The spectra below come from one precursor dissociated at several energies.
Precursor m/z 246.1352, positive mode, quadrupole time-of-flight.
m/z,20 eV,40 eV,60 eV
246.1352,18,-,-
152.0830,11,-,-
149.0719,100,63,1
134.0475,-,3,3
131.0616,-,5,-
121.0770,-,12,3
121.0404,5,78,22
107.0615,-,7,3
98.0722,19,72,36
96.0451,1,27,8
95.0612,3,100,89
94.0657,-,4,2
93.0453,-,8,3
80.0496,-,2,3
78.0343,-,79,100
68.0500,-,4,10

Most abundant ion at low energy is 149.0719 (C8H9N2O+); at high energy it is 78.0343 (C5H4N+).
1. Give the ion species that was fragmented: [M+H]+
2. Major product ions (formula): 152.0830 C7H10N3O+, 149.0719 C8H9N2O+, 121.0770 C7H9N2+, 121.0404 C6H5N2O+, 98.0722 C4H8N3+, 95.0612 C5H7N2+, 78.0343 C5H4N+
3. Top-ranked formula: C12H15N5O
4. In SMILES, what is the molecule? c1(C)nc(C)n(CCC(=O)Nc2cccnc2)n1
5. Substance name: 3-(3,5-dimethyl-1H-1,2,4-triazol-1-yl)-N-(pyridin-3-yl)propanamide
